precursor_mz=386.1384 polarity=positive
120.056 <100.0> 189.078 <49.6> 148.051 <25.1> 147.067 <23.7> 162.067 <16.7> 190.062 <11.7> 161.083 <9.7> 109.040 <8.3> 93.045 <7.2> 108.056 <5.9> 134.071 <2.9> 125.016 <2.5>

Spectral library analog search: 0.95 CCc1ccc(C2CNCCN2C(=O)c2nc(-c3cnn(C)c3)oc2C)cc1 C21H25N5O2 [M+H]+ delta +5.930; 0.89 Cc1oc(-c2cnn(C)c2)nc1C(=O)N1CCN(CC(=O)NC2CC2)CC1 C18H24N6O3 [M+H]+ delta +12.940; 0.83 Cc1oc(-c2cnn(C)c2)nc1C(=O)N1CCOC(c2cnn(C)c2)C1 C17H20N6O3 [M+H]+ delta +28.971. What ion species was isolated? [M+H]+. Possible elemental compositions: C19H20ClN5O2 (+1.5 ppm), C19H22F3NO2S (-3.1 ppm), C11H23F4N3O5S (+4.3 ppm); 114 CHNOPSFCl formulas within 10 ppm. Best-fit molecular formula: C19H20ClN5O2. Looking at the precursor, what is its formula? C19H21ClN5O2+. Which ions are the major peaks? 190.062 C9H8N3O2+; 162.067 C8H8N3O+; 161.083 C8H9N4+; 148.051 C7H6N3O+; 147.067 C7H7N4+; 120.056 C6H6N3+; 109.040 C5H5N2O+; 93.045 C5H5N2+. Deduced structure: Cc1oc(-c2cnn(C)c2)nc1C(=O)N1CCNCC1c1cccc(Cl)c1. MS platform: Bruker timsTOF Pro 2. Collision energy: 60 eV. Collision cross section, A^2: 195.8.
